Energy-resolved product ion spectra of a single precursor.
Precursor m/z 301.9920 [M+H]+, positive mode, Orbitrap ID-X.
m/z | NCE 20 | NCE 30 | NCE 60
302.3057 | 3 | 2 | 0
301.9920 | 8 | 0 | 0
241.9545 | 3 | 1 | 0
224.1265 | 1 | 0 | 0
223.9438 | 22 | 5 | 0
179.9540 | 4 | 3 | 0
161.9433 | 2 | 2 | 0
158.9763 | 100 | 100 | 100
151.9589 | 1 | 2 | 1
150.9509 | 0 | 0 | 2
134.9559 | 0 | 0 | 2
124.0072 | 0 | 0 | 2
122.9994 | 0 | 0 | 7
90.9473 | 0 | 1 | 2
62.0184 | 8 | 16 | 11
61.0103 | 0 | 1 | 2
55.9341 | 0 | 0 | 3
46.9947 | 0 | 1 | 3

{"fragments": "158.9763 C7H5Cl2+", "formula": "C11H9Cl2N3OS", "smiles": "Cc1n[nH]c(SCc2ccc(Cl)cc2Cl)nc1=O"}
